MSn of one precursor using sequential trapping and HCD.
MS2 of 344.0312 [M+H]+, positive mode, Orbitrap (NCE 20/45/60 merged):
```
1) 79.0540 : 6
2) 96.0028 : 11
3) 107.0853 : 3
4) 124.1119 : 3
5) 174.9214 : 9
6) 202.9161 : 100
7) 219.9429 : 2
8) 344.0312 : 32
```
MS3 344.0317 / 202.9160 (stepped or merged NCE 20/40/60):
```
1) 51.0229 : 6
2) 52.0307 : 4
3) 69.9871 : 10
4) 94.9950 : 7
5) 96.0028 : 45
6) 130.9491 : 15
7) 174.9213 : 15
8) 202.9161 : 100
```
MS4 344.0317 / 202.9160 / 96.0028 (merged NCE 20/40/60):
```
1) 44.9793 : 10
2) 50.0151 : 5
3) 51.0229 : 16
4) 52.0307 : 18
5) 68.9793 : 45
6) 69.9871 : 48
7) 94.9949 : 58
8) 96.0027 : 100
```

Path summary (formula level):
C14H19BrNO2S+, minus C8H15NO gives C6H4BrOS+, minus CBrO gives C5H4S+
{"formula": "C14H18BrNO2S", "smiles": "s1c(C)cc(C(=O)N2CCC3(CO)CCCC23)c1Br"}
